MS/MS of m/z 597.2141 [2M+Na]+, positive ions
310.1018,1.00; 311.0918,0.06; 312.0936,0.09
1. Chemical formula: C12H21N3OS2
2. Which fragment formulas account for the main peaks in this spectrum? 310.1018 C12H21N3NaOS2+
3. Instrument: Bruker timsTOF Pro 2
4. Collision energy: stepped 20/40/60 eV
5. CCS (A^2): 244.9
